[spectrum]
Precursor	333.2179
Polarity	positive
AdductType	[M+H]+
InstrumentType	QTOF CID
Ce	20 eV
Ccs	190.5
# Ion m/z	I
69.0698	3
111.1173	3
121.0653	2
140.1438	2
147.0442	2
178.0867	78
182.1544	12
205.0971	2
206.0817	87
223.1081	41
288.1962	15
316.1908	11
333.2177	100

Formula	C19H28N2O3
Smiles	CN(C(=O)COc1ccc(CC(N)=O)cc1)C1CCCCCCC1
